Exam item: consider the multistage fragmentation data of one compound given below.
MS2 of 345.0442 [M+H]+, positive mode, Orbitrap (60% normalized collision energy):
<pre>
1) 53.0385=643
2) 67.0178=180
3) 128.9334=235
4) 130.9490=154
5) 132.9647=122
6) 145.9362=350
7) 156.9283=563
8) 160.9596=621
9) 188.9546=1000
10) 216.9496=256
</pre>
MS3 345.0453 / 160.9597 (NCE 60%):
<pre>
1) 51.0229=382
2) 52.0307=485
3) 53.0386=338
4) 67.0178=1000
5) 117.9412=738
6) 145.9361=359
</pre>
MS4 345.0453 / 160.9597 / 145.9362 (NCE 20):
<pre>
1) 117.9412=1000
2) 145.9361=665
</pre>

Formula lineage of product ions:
C13H18BrN2O4+, minus C8H12N2O3 gives C5H6BrO+, minus CH3 gives C4H3BrO+
formula: C13H17BrN2O4
smiles: C(c1oc(Br)cc1C(=O)OC)N1CCN(C(C)=O)CC1
